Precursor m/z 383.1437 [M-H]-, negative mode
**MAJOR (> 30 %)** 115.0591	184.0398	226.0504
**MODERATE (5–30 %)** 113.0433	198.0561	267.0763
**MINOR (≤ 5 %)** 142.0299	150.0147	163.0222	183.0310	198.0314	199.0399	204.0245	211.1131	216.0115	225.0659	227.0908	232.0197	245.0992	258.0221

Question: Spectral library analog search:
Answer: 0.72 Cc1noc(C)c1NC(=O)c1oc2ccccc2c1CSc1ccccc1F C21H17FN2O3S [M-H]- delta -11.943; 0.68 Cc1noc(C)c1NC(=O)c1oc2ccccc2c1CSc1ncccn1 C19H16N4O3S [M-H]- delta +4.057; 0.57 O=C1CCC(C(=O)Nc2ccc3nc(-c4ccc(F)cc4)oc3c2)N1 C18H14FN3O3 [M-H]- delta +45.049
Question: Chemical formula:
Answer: C21H24N2O3S
Question: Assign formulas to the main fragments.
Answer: 267.0763 C15H11N2O3-, 226.0504 C13H8NO3-, 216.0115 C11H6NO2S-, 115.0591 C6H11S-, 113.0433 C6H9S-
Question: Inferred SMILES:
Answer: Cc1noc(C)c1NC(=O)c1oc2ccccc2c1CSC1CCCCC1
Question: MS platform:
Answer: Bruker timsTOF Pro 2
Question: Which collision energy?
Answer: 40 eV
Question: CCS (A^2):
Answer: 192.3
